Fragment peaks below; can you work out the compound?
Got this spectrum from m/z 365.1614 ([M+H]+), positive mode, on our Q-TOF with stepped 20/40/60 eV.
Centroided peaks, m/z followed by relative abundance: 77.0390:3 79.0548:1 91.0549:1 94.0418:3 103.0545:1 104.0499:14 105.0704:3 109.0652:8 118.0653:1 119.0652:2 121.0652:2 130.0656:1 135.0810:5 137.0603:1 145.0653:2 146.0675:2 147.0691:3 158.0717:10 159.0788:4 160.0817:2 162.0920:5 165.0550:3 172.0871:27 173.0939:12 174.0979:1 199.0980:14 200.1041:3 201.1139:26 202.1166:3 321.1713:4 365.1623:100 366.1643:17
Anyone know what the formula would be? C20H20N4O3
Which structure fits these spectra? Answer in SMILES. COc1cccc(C(C(=O)O)N2CCn3c(nnc3-c3ccccc3)C2)c1
